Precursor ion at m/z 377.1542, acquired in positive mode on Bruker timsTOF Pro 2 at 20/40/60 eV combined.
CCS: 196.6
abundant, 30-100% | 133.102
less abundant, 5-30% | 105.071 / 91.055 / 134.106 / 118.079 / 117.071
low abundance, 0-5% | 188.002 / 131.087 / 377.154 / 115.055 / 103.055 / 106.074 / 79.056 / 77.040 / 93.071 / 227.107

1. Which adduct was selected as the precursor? [M+H]+
2. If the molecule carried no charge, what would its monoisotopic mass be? 376.1457
3. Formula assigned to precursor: C19H25N2O4S+
4. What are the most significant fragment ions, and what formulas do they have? 133.102 C10H13+; 118.079 C9H10+; 117.071 C9H9+; 105.071 C8H9+; 91.055 C7H7+
5. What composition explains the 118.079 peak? C9H10+
6. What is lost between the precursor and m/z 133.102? C9H12N2O4S
7. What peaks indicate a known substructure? 91.055 = benzyl/tropylium
8. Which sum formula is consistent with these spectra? C19H24N2O4S
9. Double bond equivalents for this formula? 9
10. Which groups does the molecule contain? amide; sulfonamide; benzene ring; furan
11. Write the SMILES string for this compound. CNS(=O)(=O)c1cc(C(=O)N(Cc2ccc(C(C)C)cc2)C2CC2)co1
12. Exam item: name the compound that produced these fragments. N-cyclopropyl-5-(methylsulfamoyl)-N-{[4-(propan-2-yl)phenyl]methyl}furan-3-carboxamide
